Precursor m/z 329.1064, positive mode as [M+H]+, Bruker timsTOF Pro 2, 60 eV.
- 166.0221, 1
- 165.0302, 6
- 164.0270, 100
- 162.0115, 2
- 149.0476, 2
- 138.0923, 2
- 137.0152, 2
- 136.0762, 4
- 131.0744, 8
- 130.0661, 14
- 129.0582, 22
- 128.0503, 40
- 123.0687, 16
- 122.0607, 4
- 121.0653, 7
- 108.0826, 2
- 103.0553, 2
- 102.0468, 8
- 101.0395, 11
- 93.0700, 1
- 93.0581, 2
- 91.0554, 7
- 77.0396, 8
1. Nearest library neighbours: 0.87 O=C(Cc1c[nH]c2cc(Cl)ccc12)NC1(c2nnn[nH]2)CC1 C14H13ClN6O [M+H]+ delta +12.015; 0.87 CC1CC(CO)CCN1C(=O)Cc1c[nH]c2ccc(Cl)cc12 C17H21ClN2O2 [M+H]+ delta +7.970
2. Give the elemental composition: C18H17ClN2O2
3. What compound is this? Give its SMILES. Cc1ccc(NC(=O)Cc2c[nH]c3cc(Cl)ccc23)c(C)c1O
